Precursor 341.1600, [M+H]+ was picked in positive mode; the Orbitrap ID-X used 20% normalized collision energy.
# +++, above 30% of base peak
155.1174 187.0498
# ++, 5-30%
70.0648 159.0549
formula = C18H20N4O3
groups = amide, benzene ring, pyrrolidine
smiles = O=C(NC1CC1)C1CCCN1C(=O)Cn1c(=O)cnc2ccccc21
